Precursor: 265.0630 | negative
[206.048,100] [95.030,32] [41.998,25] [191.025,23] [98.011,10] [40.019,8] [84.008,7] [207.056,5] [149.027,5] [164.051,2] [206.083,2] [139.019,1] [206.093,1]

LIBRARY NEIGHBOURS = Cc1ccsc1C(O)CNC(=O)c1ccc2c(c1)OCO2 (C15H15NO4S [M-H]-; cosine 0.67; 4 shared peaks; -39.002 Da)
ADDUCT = [M-H]-
FORMULA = C12H11FN2O4
PRECURSOR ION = C12H10FN2O4-
FRAGMENTS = 41.998 CNO-, 40.019 C2H2N-
SMILES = c1cc(F)ccc1C1(C)NC(=O)N(CC(=O)O)C1=O
INSTRUMENT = Orbitrap ID-X
COLLISION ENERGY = NCE 60%
